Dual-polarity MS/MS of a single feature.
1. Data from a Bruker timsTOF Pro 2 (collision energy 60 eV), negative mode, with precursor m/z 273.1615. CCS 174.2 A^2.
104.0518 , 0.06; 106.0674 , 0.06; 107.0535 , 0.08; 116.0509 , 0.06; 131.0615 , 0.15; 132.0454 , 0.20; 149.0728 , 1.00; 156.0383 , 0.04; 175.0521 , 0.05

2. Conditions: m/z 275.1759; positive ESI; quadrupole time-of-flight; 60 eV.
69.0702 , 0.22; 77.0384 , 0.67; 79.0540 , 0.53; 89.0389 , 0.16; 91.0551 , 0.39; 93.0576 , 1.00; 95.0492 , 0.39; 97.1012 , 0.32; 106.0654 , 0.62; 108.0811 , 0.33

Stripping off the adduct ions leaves 274.1688 from 273.1615 as [M-H]-, 274.1686 from 275.1759 as [M+H]+.
{"formula": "C16H22N2O2", "fragments": "from the [M+H]+ precursor, 106.0654 C7H8N+; 93.0576 C6H7N+; 91.0551 C7H7+; 79.0540 C6H7+; 77.0384 C6H5+", "smiles": "Cc1ccc(C(N)=O)cc1NC(=O)C1C(C)(C)C1(C)C"}
